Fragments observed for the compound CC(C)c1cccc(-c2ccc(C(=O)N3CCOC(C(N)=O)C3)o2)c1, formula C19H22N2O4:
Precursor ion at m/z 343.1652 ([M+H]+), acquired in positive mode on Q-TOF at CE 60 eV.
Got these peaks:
213.0918 = 6
157.1019 = 100
142.0782 = 19
141.0707 = 20
115.0548 = 3
86.0610 = 2
Collision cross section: 187.2
